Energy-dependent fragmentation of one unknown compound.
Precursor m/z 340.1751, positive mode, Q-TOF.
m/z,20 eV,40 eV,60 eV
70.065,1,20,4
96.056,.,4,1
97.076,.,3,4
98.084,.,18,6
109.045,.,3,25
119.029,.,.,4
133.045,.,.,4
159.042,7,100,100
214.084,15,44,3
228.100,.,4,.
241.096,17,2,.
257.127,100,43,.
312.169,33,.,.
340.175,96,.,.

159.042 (C8H6F3+) becomes the base peak at high energy, while 257.127 (C13H16F3N2+) holds that role at low energy.
Ionized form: [M+H]+
What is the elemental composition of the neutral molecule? C16H20F3N5
Structure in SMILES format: Cn1nncc1CN1CCN(Cc2ccc(C(F)(F)F)cc2)CC1
